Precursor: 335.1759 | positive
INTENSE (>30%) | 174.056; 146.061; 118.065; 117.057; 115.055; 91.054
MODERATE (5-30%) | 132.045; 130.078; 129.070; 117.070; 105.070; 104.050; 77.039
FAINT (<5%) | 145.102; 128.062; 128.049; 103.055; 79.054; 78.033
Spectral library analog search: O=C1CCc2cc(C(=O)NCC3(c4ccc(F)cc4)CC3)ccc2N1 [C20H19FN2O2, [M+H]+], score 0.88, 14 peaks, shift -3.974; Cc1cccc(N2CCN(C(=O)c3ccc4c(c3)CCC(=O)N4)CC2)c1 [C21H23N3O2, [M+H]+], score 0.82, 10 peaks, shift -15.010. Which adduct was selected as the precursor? [M+H]+. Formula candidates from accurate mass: C21H22N2O2 (+1.5 ppm), C12H25F3N2O5 (-8.8 ppm), C9H19F5N8 (+10.0 ppm); 39 CHNOPSFCl formulas within 10 ppm. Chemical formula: C21H22N2O2. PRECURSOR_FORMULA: C21H23N2O2+. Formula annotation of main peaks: 174.056 C10H8NO2+, 146.061 C9H8NO+, 118.065 C8H8N+, 115.055 C9H7+, 91.054 C7H7+. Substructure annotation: amide; lactam; benzene ring. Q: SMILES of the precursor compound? c1(C)ccccc1C1(CNC(=O)c2ccc3c(c2)CCC(=O)N3)CC1. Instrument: Bruker timsTOF Pro 2. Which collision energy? 60 eV. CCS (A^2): 186.4.
